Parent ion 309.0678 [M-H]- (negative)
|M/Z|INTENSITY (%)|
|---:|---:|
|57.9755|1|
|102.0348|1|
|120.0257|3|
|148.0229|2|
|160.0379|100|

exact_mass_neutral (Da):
310.0752
Which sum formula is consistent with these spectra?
C15H13F3N2S
SMILES:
C(F)(F)(F)c1cccc(NC(=S)NCc2ccccc2)c1
Exam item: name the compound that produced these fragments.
N-benzyl-N'-[3-(trifluoromethyl)phenyl]thiourea
Instrument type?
Orbitrap ID-X
Collision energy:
NCE 60%
